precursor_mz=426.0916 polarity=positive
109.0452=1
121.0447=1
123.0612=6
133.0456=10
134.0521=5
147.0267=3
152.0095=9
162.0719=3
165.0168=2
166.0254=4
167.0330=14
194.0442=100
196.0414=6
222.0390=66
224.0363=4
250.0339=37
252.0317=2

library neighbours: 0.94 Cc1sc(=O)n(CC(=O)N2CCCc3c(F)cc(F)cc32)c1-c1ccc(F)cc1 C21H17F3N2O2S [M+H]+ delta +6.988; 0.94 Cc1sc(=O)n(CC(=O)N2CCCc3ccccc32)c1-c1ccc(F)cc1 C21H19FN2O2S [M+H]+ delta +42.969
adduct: [M+H]+
neutral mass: 425.0846
formula: C21H16FN3O4S
precursor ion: C21H17FN3O4S+
rdbe: 15
groups: amide; imide; benzene ring; thiazole; aryl fluoride
smiles: C1(=O)c2ccc(NC(=O)Cn3c(-c4ccc(F)cc4)c(C)sc3=O)cc2C(=O)N1C
instrument: Bruker timsTOF Pro 2
collision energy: 20/40/60 eV combined
ccs: 187.6
